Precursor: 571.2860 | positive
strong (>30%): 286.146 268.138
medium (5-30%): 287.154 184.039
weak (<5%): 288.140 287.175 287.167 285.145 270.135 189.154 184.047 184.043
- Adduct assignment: [2M+H]+
- Formula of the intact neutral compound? C14H23NO3S
- Best-matching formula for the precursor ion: C28H47N2O6S2+
- Fragment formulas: 286.146 C14H24NO3S+; 268.138 C14H22NO2S+; 184.043 C8H10NO2S+
- Annotated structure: CCC(C)C(C)(O)CNc1ccc(S(C)(=O)=O)cc1
- Library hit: 1-[(4-methanesulfonylphenyl)amino]-2,3-dimethylpentan-2-ol
- Instrument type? Bruker timsTOF Pro 2
- CE: 20 eV
- Collision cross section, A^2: 241.2
